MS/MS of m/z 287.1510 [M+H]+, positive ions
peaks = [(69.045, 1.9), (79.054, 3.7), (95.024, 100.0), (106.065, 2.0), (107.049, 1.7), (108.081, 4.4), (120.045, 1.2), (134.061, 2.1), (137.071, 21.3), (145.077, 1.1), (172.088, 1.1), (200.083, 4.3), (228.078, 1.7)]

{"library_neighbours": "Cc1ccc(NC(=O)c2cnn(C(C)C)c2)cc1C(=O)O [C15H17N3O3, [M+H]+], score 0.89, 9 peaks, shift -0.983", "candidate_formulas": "C12H19FN4O3 (-1.4 ppm), C15H18N4O2 (+2.6 ppm), C11H23FO7 (+3.3 ppm), C14H23ClN2O2 (-3.8 ppm), C12H22ClF3N2 (+4.8 ppm); 11 CHNOPSFCl formulas within 5 ppm", "formula": "C15H18N4O2", "fragments": "200.083 C11H10N3O+; 137.071 C7H9N2O+; 108.081 C7H10N+; 95.024 C4H3N2O+", "smiles": "Cc1ccc(C(N)=O)cc1NC(=O)c1cnn(C(C)C)c1", "instrument": "Orbitrap ID-X", "collision_energy": "NCE 60%"}
